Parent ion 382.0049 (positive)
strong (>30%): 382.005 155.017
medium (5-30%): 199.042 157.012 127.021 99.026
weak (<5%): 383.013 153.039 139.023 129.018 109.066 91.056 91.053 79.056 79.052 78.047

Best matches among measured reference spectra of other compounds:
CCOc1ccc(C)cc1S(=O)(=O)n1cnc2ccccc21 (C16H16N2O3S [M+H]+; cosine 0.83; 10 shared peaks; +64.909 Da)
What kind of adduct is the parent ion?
[M+Na]+
Mass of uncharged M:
359.0150
Molecular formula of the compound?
C15H15Cl2NO3S
Ion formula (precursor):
C15H15Cl2NNaO3S+
Rings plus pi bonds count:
8
In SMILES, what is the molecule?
CCOc1ccc(C)cc1S(=O)(=O)Nc1cc(Cl)ccc1Cl
What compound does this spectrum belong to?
N-(2,5-dichlorophenyl)-2-ethoxy-5-methylbenzene-1-sulfonamide
Which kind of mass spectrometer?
Bruker timsTOF Pro 2
Which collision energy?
20/40/60 eV combined
Collision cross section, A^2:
260.8
